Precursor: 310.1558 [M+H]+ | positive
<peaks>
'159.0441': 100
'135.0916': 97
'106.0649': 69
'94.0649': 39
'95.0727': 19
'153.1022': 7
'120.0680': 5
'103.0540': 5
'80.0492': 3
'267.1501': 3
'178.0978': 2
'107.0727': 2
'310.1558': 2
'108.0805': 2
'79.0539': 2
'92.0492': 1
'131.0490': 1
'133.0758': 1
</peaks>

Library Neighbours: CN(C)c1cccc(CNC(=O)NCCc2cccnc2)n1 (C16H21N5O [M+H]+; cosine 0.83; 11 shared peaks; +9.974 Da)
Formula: C18H19N3O2
Fragments: 159.0441 C10H7O2+; 135.0916 C8H11N2+; 106.0649 C7H8N+
Smiles: c1ccc2c(C)c(C(=O)NCc3cccc(N(C)C)n3)oc2c1
Instrument: Orbitrap ID-X
Collision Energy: 45% (normalized)
